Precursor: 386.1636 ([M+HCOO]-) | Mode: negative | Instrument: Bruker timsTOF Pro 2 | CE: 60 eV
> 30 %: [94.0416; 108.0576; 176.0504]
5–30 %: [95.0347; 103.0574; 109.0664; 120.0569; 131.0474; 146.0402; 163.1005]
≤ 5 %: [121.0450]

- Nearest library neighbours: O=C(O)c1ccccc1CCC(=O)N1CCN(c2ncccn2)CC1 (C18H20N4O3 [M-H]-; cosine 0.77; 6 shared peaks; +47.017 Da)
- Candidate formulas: C10H22ClF2N9 (-0.2 ppm), C18H20FN5O (+0.6 ppm), C13H23N7O2S (+5.9 ppm); 37 CHNOPSFCl formulas within 10 ppm
- Molecular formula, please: C18H20FN5O
- Can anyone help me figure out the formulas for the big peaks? 146.0402 C9H5FN-, 121.0450 C8H6F-, 120.0569 C6H6N3-, 94.0416 C4H4N3-
- Precursor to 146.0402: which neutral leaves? C10H16N4O3
- In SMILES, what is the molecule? O=C(NC1CC1c1ccc(F)cc1)N1CCN(c2cnccn2)CC1
